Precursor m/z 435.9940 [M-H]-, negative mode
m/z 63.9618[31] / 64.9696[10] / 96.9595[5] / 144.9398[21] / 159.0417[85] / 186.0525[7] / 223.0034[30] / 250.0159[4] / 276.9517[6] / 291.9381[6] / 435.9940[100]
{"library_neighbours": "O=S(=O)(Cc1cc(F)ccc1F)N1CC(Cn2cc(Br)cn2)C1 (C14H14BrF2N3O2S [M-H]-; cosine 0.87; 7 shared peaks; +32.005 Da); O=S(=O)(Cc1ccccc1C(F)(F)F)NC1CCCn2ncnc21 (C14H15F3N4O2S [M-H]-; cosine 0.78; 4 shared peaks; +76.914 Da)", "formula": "C15H15BrF3N3O2S", "fragments": "250.0159 C9H7F3NO2S-; 64.9696 HO2S-; 63.9618 O2S-", "smiles": "O=S(=O)(Cc1ccc(C(F)(F)F)cc1)N1CC(Cn2cc(Br)cn2)C1", "instrument": "Orbitrap ID-X", "collision_energy": "NCE 20"}
